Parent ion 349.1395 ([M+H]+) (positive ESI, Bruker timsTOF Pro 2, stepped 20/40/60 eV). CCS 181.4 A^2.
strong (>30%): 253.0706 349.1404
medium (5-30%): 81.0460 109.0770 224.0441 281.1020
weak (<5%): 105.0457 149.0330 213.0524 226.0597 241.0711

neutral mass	348.1310
formula	C16H15F3N6
rdbe	11
groups	aniline nitrogen, pyridine, pyrazole, pyrimidine, trifluoromethyl
smiles	C(F)(F)(F)c1cc(NCCCn2cccn2)nc(-c2cccnc2)n1
